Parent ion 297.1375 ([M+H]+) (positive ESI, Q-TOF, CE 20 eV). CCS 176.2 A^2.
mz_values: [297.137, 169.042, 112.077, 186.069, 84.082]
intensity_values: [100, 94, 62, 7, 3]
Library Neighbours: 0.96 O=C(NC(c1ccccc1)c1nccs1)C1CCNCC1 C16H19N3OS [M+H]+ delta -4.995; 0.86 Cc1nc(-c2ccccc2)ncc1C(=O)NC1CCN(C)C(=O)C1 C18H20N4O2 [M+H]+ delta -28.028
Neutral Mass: 296.1292
Formula: C15H21ClN2O2
Precursor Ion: C15H22ClN2O2+
Smiles: CCOc1cc(Cl)ccc1CNC(=O)C1CCNCC1
